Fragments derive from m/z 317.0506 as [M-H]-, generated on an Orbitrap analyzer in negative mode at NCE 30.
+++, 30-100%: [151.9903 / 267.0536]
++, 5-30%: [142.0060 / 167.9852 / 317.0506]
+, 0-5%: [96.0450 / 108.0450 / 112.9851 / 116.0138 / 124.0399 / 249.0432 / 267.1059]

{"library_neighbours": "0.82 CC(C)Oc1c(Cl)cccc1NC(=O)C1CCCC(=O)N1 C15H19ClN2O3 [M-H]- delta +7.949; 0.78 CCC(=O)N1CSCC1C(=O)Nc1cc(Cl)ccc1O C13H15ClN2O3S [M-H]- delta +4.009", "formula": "C13H13ClF2N2O3", "groups": "amide; lactam; benzene ring; aryl chloride", "smiles": "O=C1CCCC(C(=O)Nc2ccc(Cl)cc2OC(F)F)N1"}
